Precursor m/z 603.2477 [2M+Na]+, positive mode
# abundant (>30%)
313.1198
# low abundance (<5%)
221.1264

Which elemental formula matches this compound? C12H22N2O4S
Name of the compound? 2-[3-(3-hydroxy-3-methylpiperidin-1-yl)-3-oxopropyl]-1lambda6,2-thiazolidine-1,1-dione
Give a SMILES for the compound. CC1(O)CCCN(C(=O)CCN2CCCS2(=O)=O)C1
Which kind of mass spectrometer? Bruker timsTOF Pro 2
Collision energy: 20/40/60 eV combined
Collision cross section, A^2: 224.4
